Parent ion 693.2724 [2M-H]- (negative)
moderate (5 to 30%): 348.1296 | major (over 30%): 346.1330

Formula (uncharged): C18H22ClN3O2. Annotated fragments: 346.1330 C18H21ClN3O2-. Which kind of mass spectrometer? Bruker timsTOF Pro 2. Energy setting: 20 eV. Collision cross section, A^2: 268.6.
